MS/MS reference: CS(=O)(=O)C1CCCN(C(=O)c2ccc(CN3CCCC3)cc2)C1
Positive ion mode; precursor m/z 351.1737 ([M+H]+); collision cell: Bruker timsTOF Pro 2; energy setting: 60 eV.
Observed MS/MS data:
70.066|2%; 80.050|5%; 82.066|6%; 83.073|3%; 89.039|10%; 90.047|52%; 91.055|100%; 117.058|2%; 118.042|59%; 130.066|4%; 144.081|9%; 145.088|5%; 167.073|4%; 168.081|4%; 172.113|27%; 182.097|14%; 201.115|6%
CCS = 178.3
